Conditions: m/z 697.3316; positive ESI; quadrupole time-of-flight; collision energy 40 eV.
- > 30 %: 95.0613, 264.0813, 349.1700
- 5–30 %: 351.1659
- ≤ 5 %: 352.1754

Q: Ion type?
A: [2M+H]+
Q: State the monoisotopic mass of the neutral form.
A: 348.1620
Q: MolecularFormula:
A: C17H24N4O2S
Q: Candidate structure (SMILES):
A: Cc1ccc(S(=O)(=O)N2CCCCC2)cc1NCc1nccn1C
